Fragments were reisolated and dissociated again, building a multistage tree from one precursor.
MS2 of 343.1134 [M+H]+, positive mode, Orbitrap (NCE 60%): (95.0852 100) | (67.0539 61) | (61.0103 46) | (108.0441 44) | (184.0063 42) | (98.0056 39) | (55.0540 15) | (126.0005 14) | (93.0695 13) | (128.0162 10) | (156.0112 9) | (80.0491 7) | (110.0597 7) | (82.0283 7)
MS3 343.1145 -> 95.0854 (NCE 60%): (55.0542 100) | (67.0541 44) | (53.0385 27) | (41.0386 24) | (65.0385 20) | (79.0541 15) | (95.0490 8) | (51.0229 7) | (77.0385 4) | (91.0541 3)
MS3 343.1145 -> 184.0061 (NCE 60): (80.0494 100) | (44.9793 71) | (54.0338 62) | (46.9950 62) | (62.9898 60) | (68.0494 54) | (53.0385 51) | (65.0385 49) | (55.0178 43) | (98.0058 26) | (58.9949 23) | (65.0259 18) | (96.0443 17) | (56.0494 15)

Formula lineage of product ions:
C15H23N2O3S2+ -(C8H12N2O3S2)-> C7H11+
C15H23N2O3S2+ -(C8H17NS)-> C7H6NO3S+
{"formula": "C15H22N2O3S2", "smiles": "CSCC1CCC(NC(=O)c2ncccc2S(C)(=O)=O)CC1"}
